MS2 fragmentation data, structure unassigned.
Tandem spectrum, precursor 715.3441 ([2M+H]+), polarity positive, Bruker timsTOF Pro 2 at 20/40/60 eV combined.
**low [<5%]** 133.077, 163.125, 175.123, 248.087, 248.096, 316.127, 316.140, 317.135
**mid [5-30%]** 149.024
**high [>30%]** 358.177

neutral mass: 357.1689
precursor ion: C38H47N6O8+
fragments: 358.177 C19H24N3O4+, 175.123 C11H15N2+, 149.024 C8H5O3+
formula: C19H23N3O4
rdbe: 10
groups: amide; alcohol; benzene ring; pyrrolidine; pyrazole
smiles: CC(C)n1cc(C2CN(C(=O)c3cccc4c3OCO4)CC2CO)cn1
name: [(3S,4R)-1-(1,3-dioxaindane-4-carbonyl)-4-[1-(propan-2-yl)-1H-pyrazol-4-yl]pyrrolidin-3-yl]methanol
